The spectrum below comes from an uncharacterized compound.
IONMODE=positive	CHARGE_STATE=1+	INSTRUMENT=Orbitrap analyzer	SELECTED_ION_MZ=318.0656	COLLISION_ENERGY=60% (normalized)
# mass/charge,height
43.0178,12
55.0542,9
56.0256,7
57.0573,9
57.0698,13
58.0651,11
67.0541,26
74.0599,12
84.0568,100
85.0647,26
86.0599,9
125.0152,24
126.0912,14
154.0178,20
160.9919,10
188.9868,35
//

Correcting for [M+H]+, the parent compound comes out at 318.0656 - 1.0073 = 317.0583 Da.
Filtering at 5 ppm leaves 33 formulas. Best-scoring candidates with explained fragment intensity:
C13H17ClNO4P -0.2 ppm, 100%
C14H17Cl2NO3 -0.7 ppm, 100%
C8H14F2N3O6P -1.6 ppm, 100%
C9H14ClF2N3O5 -2.1 ppm, 93%
C8H12ClN9OS +2.9 ppm, 97%
Result: C14H17Cl2NO3 (-0.7 ppm, RDBE 6). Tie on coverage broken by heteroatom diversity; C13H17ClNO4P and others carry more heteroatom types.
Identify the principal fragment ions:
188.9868 C8H7Cl2O+, loss of C6H11NO2
126.0912 C7H12NO+, loss of C7H6Cl2O2
125.0152 C7H6Cl+, loss of C7H12ClNO3; chlorobenzyl
85.0647 C5H9O+, loss of C9H9Cl2NO2
84.0568 C5H8O+, loss of C9H10Cl2NO2
74.0599 C3H8NO+, loss of C11H10Cl2O2
67.0541 C5H7+, loss of C9H11Cl2NO3
57.0698 C4H9+, loss of C10H9Cl2NO3; butyl cation
43.0178 C2H3O+, loss of C12H15Cl2NO2
These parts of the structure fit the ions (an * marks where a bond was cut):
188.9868 *C(C)Oc1ccc(Cl)cc1Cl
85.0647 *CC1CCCO1
84.0568 *CC1CCCO1
74.0599 *NC(=O)C(*)C
Taken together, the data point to 2-(2,4-dichlorophenoxy)-N-(tetrahydro-2-furanylmethyl)propanamide (C14H17Cl2NO3; CC(Oc1ccc(Cl)cc1Cl)C(=O)NCC1CCCO1).
